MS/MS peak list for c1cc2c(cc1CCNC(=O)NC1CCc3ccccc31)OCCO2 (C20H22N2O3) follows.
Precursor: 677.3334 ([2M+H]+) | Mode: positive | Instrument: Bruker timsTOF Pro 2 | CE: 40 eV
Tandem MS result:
(117.070, 23%), (163.076, 84%), (180.103, 100%), (206.081, 17%), (223.108, 57%), (339.171, 65%)
CCS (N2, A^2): 258.9
